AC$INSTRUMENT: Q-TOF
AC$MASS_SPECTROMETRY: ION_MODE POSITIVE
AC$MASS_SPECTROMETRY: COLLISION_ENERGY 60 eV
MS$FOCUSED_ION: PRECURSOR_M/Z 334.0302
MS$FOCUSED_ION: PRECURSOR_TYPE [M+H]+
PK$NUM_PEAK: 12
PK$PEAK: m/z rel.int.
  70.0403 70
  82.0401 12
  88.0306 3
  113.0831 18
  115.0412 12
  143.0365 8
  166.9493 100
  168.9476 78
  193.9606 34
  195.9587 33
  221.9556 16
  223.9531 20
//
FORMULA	C13H12BrN5O
SMILES	CN(Cc1nnc[nH]1)C(=O)c1cc2cc(Br)ccc2[nH]1
